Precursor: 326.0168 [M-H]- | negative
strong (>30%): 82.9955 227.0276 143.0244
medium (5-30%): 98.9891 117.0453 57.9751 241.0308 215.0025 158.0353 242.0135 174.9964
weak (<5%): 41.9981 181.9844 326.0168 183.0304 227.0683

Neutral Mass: 327.0249
Candidate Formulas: C14H9N5OS2 (-2.4 ppm), C14H15ClNO2PS (-2.7 ppm), C8H14ClF4N3S2 (-4.0 ppm); 44 CHNOPSFCl formulas within 5 ppm
Formula: C14H9N5OS2
Precursor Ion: C14H8N5OS2-
Smiles: O=C(Nc1ccc(-c2nn3cnnc3s2)cc1)c1cccs1
Instrument: Orbitrap ID-X
Collision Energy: NCE 45%
